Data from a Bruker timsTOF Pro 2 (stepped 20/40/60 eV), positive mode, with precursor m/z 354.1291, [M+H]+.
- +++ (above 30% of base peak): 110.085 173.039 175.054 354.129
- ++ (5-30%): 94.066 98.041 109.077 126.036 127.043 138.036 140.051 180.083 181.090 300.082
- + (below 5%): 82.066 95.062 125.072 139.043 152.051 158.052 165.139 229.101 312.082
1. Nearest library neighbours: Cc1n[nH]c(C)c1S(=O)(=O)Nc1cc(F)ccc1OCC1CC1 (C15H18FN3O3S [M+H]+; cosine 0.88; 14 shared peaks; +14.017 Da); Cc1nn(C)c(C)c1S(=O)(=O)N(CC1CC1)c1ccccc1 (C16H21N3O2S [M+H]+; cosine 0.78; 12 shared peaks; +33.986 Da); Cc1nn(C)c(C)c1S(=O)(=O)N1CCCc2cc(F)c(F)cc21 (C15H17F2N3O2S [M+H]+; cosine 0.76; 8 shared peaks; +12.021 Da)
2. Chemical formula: C16H20FN3O3S
3. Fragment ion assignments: 300.082 C12H15FN3O3S+; 180.083 C10H11FNO+; 140.051 C7H7FNO+; 138.036 C7H5FNO+; 126.036 C6H5FNO+; 110.085 C6H10N2+; 98.041 C5H5FN+
4. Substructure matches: aniline nitrogen; sulfonamide; benzene ring; pyrazole; aryl fluoride
5. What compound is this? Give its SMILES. Cc1nn(C)c(C)c1S(=O)(=O)Nc1cc(F)ccc1OCC1CC1
